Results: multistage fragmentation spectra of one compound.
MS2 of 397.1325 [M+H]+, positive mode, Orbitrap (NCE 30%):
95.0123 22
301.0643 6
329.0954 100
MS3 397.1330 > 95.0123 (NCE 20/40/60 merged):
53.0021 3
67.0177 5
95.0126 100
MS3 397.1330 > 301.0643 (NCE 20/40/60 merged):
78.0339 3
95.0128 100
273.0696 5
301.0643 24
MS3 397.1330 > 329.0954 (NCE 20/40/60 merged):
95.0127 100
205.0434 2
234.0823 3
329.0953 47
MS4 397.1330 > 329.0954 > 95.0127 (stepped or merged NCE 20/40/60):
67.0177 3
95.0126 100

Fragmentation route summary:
C20H21N4O3S+ -(C15H18N4OS)-> C5H3O2+
C20H21N4O3S+ -(C5H8N2)-> C15H13N2O3S+
C20H21N4O3S+ -(C3H4N2)-> C17H17N2O3S+ -(C12H14N2OS)-> C5H3O2+
{"formula": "C20H20N4O3S", "smiles": "CCOc1ccc2nc(N(CCCn3ccnc3)C(=O)c3ccco3)sc2c1"}
